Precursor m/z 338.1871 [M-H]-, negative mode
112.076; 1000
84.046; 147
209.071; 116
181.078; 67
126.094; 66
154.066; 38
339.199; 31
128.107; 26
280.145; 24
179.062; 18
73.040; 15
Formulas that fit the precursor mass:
C20H25N3O2 (-0.9 ppm), C17H29ClF3N (+0.9 ppm), C18H30NO3P (-5.8 ppm), C16H21N9 (+7.0 ppm); 28 CHNOPSFCl formulas within 10 ppm
Formula:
C20H25N3O2
What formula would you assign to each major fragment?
209.071 C13H9N2O-; 181.078 C12H9N2-; 126.094 C7H12NO-; 112.076 C6H10NO-; 84.046 C4H6NO-
What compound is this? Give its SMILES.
CC(C)(O)C1CCCN1C(=O)NCc1cccc(-c2ccccn2)c1
Instrument:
Bruker timsTOF Pro 2
CE:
40 eV
Collision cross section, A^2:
185.8
